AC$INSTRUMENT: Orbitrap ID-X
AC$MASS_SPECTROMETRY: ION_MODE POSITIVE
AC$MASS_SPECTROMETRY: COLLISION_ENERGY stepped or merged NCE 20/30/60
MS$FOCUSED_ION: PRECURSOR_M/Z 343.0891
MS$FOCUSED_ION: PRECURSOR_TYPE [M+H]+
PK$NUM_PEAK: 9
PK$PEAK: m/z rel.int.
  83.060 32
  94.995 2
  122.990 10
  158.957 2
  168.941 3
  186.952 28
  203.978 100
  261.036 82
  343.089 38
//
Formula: C13H18N4O3S2
Smiles: Cc1cc(S(N)(=O)=O)sc1C(=O)NCCCn1ccnc1C
